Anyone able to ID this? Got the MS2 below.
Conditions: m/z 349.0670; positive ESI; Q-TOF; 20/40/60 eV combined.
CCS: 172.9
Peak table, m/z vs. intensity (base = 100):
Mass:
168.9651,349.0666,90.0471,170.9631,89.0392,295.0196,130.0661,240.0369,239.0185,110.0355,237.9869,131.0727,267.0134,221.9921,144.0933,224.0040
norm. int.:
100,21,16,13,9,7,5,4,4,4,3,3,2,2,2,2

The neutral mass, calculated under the [M+H]+ assumption, is 349.0670 - 1.0073 = 348.0597 Da.
Allowing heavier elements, C15H17BrN4O fits at +3.3 ppm (RDBE 9).
Explaining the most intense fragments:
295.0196 C11H12BrN4O+, loss of C4H6
240.0369 C11H15BrN+, loss of C4H3N3O
237.9869 C10H9BrNO+, loss of C5H9N3
168.9651 C7H6Br+, loss of C8H12N4O
110.0355 C4H4N3O+, loss of C11H14BrN
90.0471 C7H6+, loss of C8H12BrN4O
89.0392 C7H5+, loss of C8H13BrN4O
Fragment-to-structure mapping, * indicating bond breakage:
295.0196 *N(Cc1cccc(Br)c1)C(=O)c1n[nH]nc1C
240.0369 *N(Cc1cccc(Br)c1)CC1CC1
168.9651 *Cc1cccc(Br)c1
110.0355 *C(=O)c1n[nH]nc1C
Taken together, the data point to Cc1n[nH]nc1C(=O)N(Cc1cccc(Br)c1)CC1CC1 (C15H17BrN4O).
